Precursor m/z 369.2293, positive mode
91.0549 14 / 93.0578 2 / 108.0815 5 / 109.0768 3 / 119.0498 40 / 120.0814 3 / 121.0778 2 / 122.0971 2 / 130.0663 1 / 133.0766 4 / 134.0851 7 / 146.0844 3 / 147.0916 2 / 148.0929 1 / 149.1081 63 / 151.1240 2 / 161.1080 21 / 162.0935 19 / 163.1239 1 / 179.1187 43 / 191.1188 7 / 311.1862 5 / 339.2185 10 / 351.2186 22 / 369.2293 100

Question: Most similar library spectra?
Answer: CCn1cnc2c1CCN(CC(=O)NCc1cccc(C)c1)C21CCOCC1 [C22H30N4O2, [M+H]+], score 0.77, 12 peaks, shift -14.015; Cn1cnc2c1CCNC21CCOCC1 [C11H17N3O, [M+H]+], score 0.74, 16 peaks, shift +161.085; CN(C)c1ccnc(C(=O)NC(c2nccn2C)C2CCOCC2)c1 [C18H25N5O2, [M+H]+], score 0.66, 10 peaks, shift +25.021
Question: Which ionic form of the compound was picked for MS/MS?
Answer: [M+H]+
Question: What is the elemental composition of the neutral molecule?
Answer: C21H28N4O2
Question: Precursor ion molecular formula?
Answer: C21H29N4O2+
Question: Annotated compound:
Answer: N,N-dimethyl-3-({1-methyl-1,5,6,7-tetrahydrospiro[imidazo[4,5-c]pyridine-4,4'-oxan]-5-yl}methyl)benzamide
Question: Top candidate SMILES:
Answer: CN(C)C(=O)c1cccc(CN2CCc3c(ncn3C)C23CCOCC3)c1
Question: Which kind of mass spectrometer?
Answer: Bruker timsTOF Pro 2
Question: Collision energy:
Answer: 20/40/60 eV combined
Question: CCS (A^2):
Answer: 182.6
